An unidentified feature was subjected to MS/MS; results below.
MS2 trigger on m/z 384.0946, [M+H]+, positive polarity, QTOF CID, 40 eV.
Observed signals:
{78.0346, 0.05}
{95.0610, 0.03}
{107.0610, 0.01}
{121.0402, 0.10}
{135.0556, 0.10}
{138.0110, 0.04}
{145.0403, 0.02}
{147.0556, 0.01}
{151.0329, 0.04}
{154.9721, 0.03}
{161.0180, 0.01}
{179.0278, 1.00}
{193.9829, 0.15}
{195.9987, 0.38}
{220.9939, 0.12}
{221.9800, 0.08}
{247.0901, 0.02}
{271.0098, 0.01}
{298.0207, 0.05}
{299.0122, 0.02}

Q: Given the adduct [M+H]+, what is the neutral mass? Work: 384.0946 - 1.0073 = 383.0873 Da.
Of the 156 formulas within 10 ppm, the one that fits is C20H18ClN3OS (+3.7 ppm, RDBE 13).
Peak-by-peak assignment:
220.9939 C10H6ClN2S+, loss of C10H13NO
195.9987 C9H7ClNS+, loss of C11H12N2O
193.9829 C9H5ClNS+, loss of C11H14N2O
135.0556 C7H7N2O+, loss of C13H12ClNS
121.0402 C6H5N2O+, loss of C14H14ClNS
Parts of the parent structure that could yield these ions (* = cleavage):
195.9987 *c1cnc(-c2ccccc2Cl)s1
193.9829 *c1cnc(-c2ccccc2Cl)s1
121.0402 *C(=O)N(*)c1ccccn1
Output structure O=C(c1cnc(-c2ccccc2Cl)s1)N(c1ccccn1)C1CCCC1, formula C20H18ClN3OS.
